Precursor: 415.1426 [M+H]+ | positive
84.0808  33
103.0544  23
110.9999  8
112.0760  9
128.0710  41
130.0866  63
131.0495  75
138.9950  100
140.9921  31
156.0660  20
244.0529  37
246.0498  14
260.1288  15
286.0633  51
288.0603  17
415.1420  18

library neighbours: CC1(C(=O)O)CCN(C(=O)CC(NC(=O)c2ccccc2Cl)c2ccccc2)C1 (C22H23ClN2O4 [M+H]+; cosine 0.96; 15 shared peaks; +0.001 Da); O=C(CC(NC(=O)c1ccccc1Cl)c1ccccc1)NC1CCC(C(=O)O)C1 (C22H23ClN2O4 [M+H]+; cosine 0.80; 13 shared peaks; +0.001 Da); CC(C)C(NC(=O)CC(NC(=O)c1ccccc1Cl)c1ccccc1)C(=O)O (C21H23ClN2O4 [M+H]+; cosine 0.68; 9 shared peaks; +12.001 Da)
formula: C22H23ClN2O4
precursor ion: C22H24ClN2O4+
fragments: 286.0633 C16H13ClNO2+; 244.0529 C14H11ClNO+; 138.9950 C7H4ClO+; 131.0495 C9H7O+; 130.0866 C6H12NO2+; 128.0710 C6H10NO2+; 103.0544 C8H7+; 84.0808 C5H10N+
smiles: OC(=O)C1CCCN(C(=O)CC(NC(=O)c2ccccc2Cl)c2ccccc2)C1
instrument: Bruker timsTOF Pro 2
collision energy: 20/40/60 eV combined
ccs: 198.1
